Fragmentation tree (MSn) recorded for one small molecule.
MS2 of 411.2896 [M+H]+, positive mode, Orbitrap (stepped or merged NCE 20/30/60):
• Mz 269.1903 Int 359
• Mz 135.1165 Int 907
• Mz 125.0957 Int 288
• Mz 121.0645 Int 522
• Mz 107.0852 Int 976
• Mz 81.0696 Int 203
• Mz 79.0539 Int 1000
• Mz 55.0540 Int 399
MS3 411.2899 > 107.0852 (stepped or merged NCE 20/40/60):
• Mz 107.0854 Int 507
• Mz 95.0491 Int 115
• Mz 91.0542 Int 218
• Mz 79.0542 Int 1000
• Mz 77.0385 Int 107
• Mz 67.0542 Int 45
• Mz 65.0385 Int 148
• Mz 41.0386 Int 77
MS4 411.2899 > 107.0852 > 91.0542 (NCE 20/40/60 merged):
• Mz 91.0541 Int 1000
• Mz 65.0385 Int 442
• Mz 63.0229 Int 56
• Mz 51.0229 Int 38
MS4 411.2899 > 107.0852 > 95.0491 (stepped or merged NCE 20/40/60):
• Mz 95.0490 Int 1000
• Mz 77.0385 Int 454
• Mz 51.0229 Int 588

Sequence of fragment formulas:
C27H39O3+ -(C19H28O3)-> C8H11+ -(CH4)-> C7H7+
Formula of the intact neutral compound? C27H38O3. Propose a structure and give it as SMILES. CC12C=CC(=O)C=C1CCC1C2CCC2(C)C(OC(=O)CCC3CCCC3)CCC12. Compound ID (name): Boldenone Cypionate.
